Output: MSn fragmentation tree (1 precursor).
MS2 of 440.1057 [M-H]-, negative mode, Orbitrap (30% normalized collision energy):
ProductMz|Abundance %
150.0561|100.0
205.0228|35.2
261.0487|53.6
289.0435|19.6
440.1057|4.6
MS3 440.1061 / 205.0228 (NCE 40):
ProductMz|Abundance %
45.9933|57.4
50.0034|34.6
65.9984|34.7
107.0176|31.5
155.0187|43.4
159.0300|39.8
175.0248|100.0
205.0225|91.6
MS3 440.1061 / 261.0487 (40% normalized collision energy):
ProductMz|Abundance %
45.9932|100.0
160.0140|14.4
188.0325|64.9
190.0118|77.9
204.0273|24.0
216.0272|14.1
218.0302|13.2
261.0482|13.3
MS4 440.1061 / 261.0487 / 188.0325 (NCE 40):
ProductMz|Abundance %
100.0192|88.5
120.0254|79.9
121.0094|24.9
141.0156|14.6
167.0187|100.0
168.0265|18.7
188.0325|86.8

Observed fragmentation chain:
C19H17F3N3O6-, minus C12H13NO4 gives C7H4F3N2O2-
C19H17F3N3O6-, minus C9H9NO3 gives C10H8F3N2O3-, minus C2H3NO2 gives C8H5F3NO-
Formula	C19H18F3N3O6
Class	Benzenoids > Benzene and substituted derivatives > Anilides
Smiles	CC(=O)Nc1ccc(OCC(C)(O)C(=O)Nc2ccc([N+](=O)[O-])c(C(F)(F)F)c2)cc1
Name	Andarine
